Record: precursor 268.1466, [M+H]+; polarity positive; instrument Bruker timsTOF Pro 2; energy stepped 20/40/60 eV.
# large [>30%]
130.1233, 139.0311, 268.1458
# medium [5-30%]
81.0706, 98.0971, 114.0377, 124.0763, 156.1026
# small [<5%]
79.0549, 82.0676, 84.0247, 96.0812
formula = C13H18FN3O2
smiles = C1CC(COC)CCN1C(=O)Nc1ccncc1F
